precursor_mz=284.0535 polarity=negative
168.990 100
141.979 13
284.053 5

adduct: [M-H]-
formula: C11H15N3O2S2
fragments: 168.990 C6H5N2S2-; 141.979 C5H4NS2-
groups: alcohol; urea; thiophene; thiazole
smiles: Cc1cc2sc(NC(=O)NC(C)(C)CO)nc2s1
name: 3-(1-hydroxy-2-methylpropan-2-yl)-1-{5-methylthieno[2,3-d][1,3]thiazol-2-yl}urea
instrument: Bruker timsTOF Pro 2
collision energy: 20 eV
ccs: 179.6
